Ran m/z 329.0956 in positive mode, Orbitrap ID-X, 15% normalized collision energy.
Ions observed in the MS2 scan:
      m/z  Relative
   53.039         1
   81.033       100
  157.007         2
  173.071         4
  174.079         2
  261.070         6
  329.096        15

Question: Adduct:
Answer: [M+H]+
Question: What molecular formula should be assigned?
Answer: C17H16N2O3S
Question: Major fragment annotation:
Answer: 261.070 C13H13N2O2S+, 173.071 C10H9N2O+, 81.033 C5H5O+
Question: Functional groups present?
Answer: sulfonamide, benzene ring, pyridine, furan
Question: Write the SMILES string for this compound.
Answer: Cc1ccc(S(=O)(=O)N(Cc2ccco2)c2ccccn2)cc1
